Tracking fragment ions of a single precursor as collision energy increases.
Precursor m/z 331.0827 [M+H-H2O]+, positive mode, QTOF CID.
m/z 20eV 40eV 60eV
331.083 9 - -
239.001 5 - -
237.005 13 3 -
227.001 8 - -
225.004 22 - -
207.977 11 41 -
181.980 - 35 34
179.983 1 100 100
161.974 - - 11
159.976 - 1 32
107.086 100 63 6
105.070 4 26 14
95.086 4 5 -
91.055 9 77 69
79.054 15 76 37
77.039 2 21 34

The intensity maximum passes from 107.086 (C8H11+) at low energy to 179.983 (C6H2ClF3N+) at high energy.
1. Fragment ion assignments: 237.005 C8H5ClF3N2O+; 225.004 C7H5ClF3N2O+; 207.977 C7H2ClF3NO+; 179.983 C6H2ClF3N+; 159.976 C6HClF2N+; 107.086 C8H11+; 105.070 C8H9+; 91.055 C7H7+
2. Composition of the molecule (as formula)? C15H16ClF3N2O2
3. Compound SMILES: O=C(NCC1(C2(O)CCC2)CC1)c1ncc(C(F)(F)F)cc1Cl
4. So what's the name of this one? 3-chloro-N-{[1-(1-hydroxycyclobutyl)cyclopropyl]methyl}-5-(trifluoromethyl)pyridine-2-carboxamide
